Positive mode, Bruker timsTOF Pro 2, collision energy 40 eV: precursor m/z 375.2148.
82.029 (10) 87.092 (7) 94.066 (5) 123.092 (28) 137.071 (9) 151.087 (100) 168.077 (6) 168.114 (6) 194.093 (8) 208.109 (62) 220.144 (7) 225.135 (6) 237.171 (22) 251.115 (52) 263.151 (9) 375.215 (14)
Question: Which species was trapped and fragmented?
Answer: [M+H]+
Question: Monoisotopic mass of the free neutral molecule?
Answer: 374.2066
Question: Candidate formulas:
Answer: C18H26N6O3 (+2.4 ppm), C18H34N2O2S2 (+3.6 ppm), C26H27FO (+7.8 ppm), C11H31N6O6P (+8.7 ppm); 56 CHNOPSFCl formulas within 10 ppm
Question: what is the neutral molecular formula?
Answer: C18H26N6O3
Question: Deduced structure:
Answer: CCc1cc(CC(=O)NC2CCN(c3cc(=O)n(C)c(=O)n3C)C2)n(C)n1
